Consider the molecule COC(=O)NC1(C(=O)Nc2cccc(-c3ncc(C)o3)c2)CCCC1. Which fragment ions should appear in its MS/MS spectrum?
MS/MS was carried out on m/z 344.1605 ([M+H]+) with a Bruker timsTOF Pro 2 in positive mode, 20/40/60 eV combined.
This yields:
       m/e norm. int.      label
  175.0876       1000 C10H11N2O+
  142.0873        786  C7H12NO2+
   76.0405         72   C2H6NO2+
  344.1610         57 C18H22N3O4+
  110.0611         52    C6H8NO+
   98.0974         51    C6H12N+
   99.0816         39    C6H11O+
  120.0453         30    C7H6NO+
  132.0691         28    C8H8N2+
  201.0670         25 C11H9N2O2+
Collision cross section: 189.9
